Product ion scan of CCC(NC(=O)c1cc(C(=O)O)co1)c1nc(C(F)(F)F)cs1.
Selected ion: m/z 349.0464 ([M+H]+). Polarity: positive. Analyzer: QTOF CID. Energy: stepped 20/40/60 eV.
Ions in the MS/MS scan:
# M/Z,rel_int,Ion
86.971,0.02,
92.997,0.03,C5HO2+
106.977,0.12,
139.003,0.13,C6H3O4+
154.013,0.03,C7H5FNS+
156.030,0.11,C6H6NO4+
165.994,0.11,
174.019,0.55,
194.025,1.00,
349.047,0.09,C13H12F3N2O4S+
